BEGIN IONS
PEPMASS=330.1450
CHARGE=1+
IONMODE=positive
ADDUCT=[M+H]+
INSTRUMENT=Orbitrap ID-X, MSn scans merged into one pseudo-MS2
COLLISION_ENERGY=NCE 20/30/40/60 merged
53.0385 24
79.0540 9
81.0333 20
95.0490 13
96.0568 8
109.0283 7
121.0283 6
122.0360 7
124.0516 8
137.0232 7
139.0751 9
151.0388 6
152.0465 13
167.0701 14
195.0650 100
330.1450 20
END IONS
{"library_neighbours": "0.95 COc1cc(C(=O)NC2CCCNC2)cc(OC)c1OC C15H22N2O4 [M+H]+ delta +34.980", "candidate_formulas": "C17H19N3O4 (+0.5 ppm), C10H19N9O2S (-1.6 ppm), C11H25Cl2N5O2 (-2.5 ppm); 23 CHNOPSFCl formulas within 5 ppm", "formula": "C17H19N3O4", "fragments": "195.0650 C10H11O4+; 167.0701 C9H11O3+; 151.0388 C8H7O3+; 139.0751 C8H11O2+; 121.0283 C7H5O2+", "groups": "amide, methoxy, benzene ring, pyridine", "smiles": "COc1cc(C(=O)NN=C(C)c2cccnc2)cc(OC)c1OC"}
